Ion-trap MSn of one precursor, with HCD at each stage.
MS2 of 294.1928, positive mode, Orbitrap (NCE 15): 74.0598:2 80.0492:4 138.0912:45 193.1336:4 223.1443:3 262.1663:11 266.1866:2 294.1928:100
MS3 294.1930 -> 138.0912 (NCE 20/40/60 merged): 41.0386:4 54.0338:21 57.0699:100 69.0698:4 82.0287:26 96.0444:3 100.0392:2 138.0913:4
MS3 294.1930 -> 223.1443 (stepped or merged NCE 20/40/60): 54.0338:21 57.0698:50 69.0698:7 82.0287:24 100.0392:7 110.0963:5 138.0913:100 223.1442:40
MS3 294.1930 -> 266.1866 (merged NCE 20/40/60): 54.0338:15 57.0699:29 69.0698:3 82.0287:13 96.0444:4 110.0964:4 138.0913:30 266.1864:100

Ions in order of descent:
C14H24N5O2+ -(C6H12N4O)-> C8H12NO+
C14H24N5O2+ -(N2)-> C14H24N3O2+
ADDUCT: [M+H]+
FORMULA: C14H23N5O2
SMILES: COCC(N)Cc1cn(Cc2coc(C(C)(C)C)n2)nn1
